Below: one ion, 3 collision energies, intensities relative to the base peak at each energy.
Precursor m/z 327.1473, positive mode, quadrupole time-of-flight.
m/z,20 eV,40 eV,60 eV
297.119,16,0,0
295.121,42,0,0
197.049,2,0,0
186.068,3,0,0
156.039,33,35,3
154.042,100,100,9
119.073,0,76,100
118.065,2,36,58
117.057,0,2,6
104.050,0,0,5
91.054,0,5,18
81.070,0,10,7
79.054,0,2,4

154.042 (C8H9ClN+) rules the low-energy spectrum, and 119.073 (C8H9N+) rules the high-energy one.
- Adduct: [M+H]+
- What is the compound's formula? C16H23ClN2O3
- What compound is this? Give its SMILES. COC(CNC(=O)NC1CCC(O)CC1)c1ccc(Cl)cc1
